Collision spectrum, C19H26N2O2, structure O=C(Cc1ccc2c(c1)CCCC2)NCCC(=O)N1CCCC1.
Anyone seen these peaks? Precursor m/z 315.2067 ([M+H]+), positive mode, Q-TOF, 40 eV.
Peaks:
"mass","abundance"
"72.0444","3"
"72.0811","18"
"98.0604","11"
"114.0916","5"
"117.0705","6"
"126.0920","70"
"130.0774","3"
"143.1186","15"
"145.1019","100"
"157.1016","2"
"174.1285","41"
"190.1237","2"
"244.1336","2"
